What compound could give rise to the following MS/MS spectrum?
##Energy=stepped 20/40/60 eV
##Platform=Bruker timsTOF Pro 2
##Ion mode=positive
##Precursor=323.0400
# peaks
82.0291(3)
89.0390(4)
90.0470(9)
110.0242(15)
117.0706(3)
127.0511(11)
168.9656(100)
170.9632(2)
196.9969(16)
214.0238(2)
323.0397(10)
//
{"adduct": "[M+H]+", "formula": "C14H15BrN2O2", "groups": "amide, benzene ring, aryl bromide", "smiles": "CC(Cc1ccccc1Br)NC(=O)Cc1ccon1", "name": "N-[1-(2-bromophenyl)propan-2-yl]-2-(1,2-oxazol-3-yl)acetamide"}
